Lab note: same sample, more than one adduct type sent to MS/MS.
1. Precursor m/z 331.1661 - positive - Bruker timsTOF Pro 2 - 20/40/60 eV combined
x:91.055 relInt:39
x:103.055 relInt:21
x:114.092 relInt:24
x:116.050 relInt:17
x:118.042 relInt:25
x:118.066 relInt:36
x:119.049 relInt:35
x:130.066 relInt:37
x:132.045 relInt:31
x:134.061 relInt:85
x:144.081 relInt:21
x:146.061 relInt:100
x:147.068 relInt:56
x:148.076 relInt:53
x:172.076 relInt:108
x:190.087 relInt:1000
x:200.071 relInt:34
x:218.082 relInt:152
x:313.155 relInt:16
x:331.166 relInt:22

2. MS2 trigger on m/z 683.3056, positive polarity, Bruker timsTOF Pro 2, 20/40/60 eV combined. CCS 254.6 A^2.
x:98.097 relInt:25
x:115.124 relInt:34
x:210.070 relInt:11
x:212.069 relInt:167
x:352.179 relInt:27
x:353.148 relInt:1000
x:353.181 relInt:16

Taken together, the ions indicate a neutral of 330.1588 from 331.1661 as [M+H]+; 330.1582 from 683.3056 as [2M+Na]+.
Formula	C18H22N2O4
Fragments	from the [2M+Na]+ precursor, 353.148 C18H22N2NaO4+; 212.069 C11H11NNaO2+; 115.124 C6H15N2+
Smiles	CC(O)(CN1Cc2ccccc2C1=O)C(=O)N1CC(O)(C2CC2)C1
